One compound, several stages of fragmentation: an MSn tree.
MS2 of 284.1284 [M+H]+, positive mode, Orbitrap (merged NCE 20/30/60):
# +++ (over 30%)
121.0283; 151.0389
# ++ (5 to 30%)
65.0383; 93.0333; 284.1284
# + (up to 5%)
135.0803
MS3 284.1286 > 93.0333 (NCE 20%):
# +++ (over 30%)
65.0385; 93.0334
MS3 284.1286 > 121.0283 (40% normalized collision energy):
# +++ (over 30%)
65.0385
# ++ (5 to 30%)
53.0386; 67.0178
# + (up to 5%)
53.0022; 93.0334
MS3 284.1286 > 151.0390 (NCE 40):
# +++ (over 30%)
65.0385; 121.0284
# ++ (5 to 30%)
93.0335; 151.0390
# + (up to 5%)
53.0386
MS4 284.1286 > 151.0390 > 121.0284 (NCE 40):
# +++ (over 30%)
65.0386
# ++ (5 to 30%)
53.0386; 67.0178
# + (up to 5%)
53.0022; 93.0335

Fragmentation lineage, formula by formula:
C17H18NO3+ -(C11H13NO2)-> C6H5O+
C17H18NO3+ -(C10H13NO)-> C7H5O2+
C17H18NO3+ -(C9H11N)-> C8H7O3+ -(CH2O)-> C7H5O2+
FORMULA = C17H17NO3
SMILES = O=C(NC1(c2ccccc2)CC1)c1occ2c1CCOC2
